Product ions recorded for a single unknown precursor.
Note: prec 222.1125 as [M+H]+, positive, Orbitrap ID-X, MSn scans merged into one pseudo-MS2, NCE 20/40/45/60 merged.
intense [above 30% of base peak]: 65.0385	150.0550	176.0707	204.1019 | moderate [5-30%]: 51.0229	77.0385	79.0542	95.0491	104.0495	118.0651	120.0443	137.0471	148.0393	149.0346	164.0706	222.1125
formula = C12H15NO3
smiles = O=C(O)c1ccc(N2CCC(O)CC2)cc1
